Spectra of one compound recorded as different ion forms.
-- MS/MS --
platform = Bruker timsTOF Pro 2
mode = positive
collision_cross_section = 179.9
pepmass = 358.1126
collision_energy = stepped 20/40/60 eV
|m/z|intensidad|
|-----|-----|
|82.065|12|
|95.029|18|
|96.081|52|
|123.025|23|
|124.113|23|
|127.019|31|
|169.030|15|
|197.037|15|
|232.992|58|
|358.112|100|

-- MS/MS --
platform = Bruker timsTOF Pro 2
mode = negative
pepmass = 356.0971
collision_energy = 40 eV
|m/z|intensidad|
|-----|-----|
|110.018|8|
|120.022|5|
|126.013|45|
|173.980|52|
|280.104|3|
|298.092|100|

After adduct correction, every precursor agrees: 357.1053 from 358.1126 as [M+H]+; 357.1044 from 356.0971 as [M-H]-.
- what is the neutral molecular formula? C16H20FNO5S
- Fragment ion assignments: from the [M-H]- precursor, 298.092 C14H17FNO3S-; 120.022 C7H4O2-; 110.018 C6H3FO-
- Identify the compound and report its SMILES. O=C(O)COc1ccc(S(=O)(=O)N2CCCC(C3CC3)C2)cc1F
